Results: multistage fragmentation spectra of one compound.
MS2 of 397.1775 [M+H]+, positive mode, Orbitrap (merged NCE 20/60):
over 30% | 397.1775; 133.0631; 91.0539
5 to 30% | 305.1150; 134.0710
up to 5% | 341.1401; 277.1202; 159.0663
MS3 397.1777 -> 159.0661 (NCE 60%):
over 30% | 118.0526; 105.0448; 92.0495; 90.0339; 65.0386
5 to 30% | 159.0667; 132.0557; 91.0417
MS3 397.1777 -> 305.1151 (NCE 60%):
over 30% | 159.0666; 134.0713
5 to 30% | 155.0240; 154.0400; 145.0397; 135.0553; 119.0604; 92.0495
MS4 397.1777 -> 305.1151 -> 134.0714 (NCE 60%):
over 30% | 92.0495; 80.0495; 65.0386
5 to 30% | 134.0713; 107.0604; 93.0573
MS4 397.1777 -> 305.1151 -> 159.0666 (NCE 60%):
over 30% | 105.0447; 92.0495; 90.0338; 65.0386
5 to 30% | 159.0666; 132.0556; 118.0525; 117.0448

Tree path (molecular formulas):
C23H21N6O+ -(C7H8)-> C16H13N6O+ -(C9H5N3O)-> C7H8N3+
- Best-fit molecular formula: C23H20N6O
- Predicted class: Organoheterocyclic compounds > Diazanaphthalenes > Benzodiazines
- Suggested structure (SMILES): COc1cccc2c(NCc3ccccc3)nc(-n3c(N)nc4ccccc43)nc12
